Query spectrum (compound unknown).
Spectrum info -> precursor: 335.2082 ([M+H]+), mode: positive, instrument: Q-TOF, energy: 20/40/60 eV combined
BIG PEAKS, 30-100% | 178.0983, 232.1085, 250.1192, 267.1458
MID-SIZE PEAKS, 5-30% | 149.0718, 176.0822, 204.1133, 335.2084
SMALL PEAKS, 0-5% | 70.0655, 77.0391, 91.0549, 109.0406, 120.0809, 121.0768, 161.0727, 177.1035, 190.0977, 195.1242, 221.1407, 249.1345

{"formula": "C17H26N4O3", "smiles": "CC(OC1CCCC1)C(=O)N1CCCC(c2cc(C(N)=O)[nH]n2)C1"}
